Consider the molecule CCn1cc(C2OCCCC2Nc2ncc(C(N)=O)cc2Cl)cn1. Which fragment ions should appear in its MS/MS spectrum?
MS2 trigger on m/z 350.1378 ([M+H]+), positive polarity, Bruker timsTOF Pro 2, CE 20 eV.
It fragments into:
{179.1186, 999} [C10H15N2O+]; {350.1387, 406} [C16H21ClN5O2+]; {333.1117, 215} [C16H18ClN4O2+]; {254.0695, 84} [C11H13ClN3O2+]; {155.0010, 64} [C6H4ClN2O+]; {172.0282, 29} [C6H7ClN3O+]; {109.0767, 23} [C6H9N2+]
CCS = 173.5
